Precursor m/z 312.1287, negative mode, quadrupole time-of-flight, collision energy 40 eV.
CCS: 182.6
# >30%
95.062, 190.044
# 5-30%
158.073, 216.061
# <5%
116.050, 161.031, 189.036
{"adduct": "[M-H]-", "formula": "C16H19N5S", "smiles": "Cc1ccc(-c2nnc(SCCn3nc(C)cc3C)[nH]2)cc1"}
